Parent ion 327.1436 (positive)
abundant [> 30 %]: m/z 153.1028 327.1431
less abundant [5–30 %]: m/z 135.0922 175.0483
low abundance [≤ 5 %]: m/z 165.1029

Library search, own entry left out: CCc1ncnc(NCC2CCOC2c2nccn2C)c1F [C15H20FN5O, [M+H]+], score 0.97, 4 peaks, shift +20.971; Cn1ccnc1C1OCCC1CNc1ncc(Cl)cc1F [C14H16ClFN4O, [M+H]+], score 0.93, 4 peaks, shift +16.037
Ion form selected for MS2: [M+H]+
Give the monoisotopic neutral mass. 326.1354
What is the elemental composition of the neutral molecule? C15H17F3N4O
Identify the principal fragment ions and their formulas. 175.0483 C7H6F3N2+, 153.1028 C8H13N2O+, 135.0922 C8H11N2+
What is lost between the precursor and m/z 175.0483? C8H12N2O
Proposed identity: N-{[(2R,3S)-2-(1H-pyrazol-5-yl)oxan-3-yl]methyl}-3-(trifluoromethyl)pyridin-2-amine
SMILES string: FC(F)(F)c1cccnc1NCC1CCCOC1c1ccn[nH]1
MS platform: Bruker timsTOF Pro 2
Collision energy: 20 eV
CCS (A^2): 166.3
